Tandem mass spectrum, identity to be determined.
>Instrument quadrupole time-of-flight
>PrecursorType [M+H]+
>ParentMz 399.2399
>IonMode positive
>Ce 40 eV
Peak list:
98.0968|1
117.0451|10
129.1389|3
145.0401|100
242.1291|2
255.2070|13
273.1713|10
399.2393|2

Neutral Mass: 398.2318
Precursor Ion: C22H31N4O3+
Fragments: 273.1713 C15H21N4O+; 255.2070 C14H27N2O2+; 145.0401 C8H5N2O+
Formula: C22H30N4O3
Rdbe: 10
Groups: amide; pyridine; piperidine
Smiles: CN(CC1CCCN(C(=O)c2cnc3cc[nH]c3c2)C1)C(=O)CCC1CCOC1
